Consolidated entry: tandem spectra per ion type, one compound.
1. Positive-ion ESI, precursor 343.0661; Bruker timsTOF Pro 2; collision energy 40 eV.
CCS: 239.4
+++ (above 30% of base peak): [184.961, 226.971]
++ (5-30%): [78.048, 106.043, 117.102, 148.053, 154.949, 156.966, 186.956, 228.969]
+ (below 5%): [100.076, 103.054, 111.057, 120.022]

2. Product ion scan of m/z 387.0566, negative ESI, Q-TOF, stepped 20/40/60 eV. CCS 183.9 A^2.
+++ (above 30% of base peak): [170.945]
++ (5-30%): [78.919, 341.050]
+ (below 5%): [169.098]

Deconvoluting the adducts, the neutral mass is 342.0588 from 343.0661 as [M+H]+; 342.0584 from 387.0566 as [M+HCOO]-.
formula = C14H19BrN2O3
fragments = from the [M+HCOO]- precursor, 341.050 C14H18BrN2O3-, 170.945 C6H4BrO-, 78.919 Br-
smiles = CC(C)NC(=O)CNC(=O)CCOc1cccc(Br)c1
name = 3-(3-bromophenoxy)-N-{[(propan-2-yl)carbamoyl]methyl}propanamide
